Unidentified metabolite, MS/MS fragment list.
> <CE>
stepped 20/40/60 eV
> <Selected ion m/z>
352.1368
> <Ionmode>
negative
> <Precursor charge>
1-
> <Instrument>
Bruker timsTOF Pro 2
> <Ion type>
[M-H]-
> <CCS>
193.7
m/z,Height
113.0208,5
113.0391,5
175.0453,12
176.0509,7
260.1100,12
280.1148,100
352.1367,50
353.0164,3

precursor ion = C18H20F2NO4-
formula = C18H21F2NO4
rdbe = 8
groups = carboxylic acid, amide, benzene ring, aryl fluoride
smiles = O=C(O)CCN(CC1CCCO1)C(=O)C1CC1c1cccc(F)c1F
